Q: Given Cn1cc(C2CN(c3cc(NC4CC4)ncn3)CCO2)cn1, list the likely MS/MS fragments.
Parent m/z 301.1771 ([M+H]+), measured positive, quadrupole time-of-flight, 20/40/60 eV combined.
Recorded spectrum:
93.0453 6 C5H5N2+
107.0611 5 C6H7N2+
118.0529 2 C7H6N2+
133.0767 9 C8H9N2+
134.0740 3
135.0690 4 C6H7N4+
150.1028 2 C8H12N3+
163.0988 2 C8H11N4+
177.1144 12 C9H13N4+
219.1250 3 C11H15N4O+
241.1206 7 C12H13N6+
301.1781 100 C15H21N6O+
